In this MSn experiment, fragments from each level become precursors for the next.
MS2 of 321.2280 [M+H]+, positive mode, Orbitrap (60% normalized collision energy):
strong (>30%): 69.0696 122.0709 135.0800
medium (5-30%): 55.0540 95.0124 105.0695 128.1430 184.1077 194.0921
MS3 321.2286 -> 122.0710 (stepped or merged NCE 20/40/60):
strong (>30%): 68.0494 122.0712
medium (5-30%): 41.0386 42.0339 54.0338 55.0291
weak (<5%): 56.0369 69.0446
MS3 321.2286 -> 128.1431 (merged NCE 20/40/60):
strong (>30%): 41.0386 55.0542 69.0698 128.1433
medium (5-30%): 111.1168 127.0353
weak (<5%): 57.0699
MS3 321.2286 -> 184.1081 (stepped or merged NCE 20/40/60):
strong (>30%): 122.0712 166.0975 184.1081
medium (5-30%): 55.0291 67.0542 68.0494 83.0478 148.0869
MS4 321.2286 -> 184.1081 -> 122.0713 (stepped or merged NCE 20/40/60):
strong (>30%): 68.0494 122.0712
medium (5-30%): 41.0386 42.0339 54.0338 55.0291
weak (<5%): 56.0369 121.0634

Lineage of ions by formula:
C17H29N4O2+ -(C11H21NO2)-> C6H8N3+
C17H29N4O2+ -(C9H11N3O2)-> C8H18N+
Top-ranked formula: C17H28N4O2. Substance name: N-(3-cyclopentylpropyl)-2-[5-(oxan-4-yl)-4H-1,2,4-triazol-3-yl]acetamide. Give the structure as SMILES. O=C(Cc1nc(C2CCOCC2)n[nH]1)NCCCC1CCCC1.
